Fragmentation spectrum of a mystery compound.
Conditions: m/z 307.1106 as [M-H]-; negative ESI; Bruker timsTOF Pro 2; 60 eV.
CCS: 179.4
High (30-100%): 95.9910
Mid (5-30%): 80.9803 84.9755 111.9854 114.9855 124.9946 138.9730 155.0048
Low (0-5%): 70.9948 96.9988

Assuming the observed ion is [M-H]-, M is 307.1106 + 1.0073 = 308.1179 Da.
Entry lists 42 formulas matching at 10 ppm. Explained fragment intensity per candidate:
C8H17FN8O2S -0.1 ppm, 100%
C9H21N6O2PS -1.8 ppm, 100%
C15H20N2O3S -5.2 ppm, 100%
C10H20N4O5S +7.9 ppm, 100%
Explained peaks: C15H20N2O3S ties C10H20N4O5S. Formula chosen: C15H20N2O3S (-5.2 ppm, RDBE 7).
Can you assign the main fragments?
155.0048 C6H5NO2S-, loss of C9H14NO
138.9730 C5HNO2S-, loss of C10H18NO
124.9946 C5H3NOS-, loss of C10H16NO2
95.9910 C4H2NS-, loss of C11H17NO3
80.9803 C4HS-, loss of C11H18N2O3
Substructure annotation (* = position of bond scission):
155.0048 *Nc1cc(C(=O)OC)cs1
138.9730 *Nc1cc(C(=O)O*)cs1
95.9910 *Nc1cc(*)cs1
80.9803 *c1csc(*)c1
Best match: COC(=O)c1csc(NC(=O)N2CCCC2C2CCC2)c1 [C15H20N2O3S]
FYI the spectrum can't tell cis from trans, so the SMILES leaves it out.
